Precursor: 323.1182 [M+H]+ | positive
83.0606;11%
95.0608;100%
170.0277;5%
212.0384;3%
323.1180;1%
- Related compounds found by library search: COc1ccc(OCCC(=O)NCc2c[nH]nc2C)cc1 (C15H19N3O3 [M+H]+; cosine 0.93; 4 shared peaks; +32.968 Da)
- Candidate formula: C14H18N4O3S
- Major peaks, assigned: 212.0384 C9H10NO3S+; 170.0277 C7H8NO2S+; 95.0608 C5H7N2+; 83.0606 C4H7N2+
- Structure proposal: c1ccc(S(=O)(=O)NCCC(=O)NCc2cnn(C)c2)cc1
- Instrument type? Bruker timsTOF Pro 2
- Collision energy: 20 eV
- Collision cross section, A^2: 168.3
